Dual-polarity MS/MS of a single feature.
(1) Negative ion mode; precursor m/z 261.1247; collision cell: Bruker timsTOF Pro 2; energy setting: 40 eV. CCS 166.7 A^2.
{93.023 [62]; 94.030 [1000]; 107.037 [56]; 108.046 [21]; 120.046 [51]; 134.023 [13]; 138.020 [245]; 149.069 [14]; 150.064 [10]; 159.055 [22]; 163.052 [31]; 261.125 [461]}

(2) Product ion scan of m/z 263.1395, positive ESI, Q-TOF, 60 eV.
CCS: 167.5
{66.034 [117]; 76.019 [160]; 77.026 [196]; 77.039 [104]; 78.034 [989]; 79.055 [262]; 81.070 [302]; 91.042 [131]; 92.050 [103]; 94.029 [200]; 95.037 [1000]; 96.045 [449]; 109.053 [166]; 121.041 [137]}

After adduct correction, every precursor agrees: 262.1320 from 261.1247 as [M-H]-; 262.1322 from 263.1395 as [M+H]+.
Question: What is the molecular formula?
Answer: C14H18N2O3
Question: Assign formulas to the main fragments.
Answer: from the [M+H]+ precursor, 96.045 C5H6NO+, 95.037 C5H5NO+, 81.070 C6H9+, 79.055 C6H7+, 78.034 C5H4N+
Question: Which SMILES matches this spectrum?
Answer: O=C(c1cc[nH]c(=O)c1)N1CCOC2(CCCC2)C1
Question: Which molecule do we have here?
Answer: 4-{6-oxa-9-azaspiro[4.5]decane-9-carbonyl}-1,2-dihydropyridin-2-one
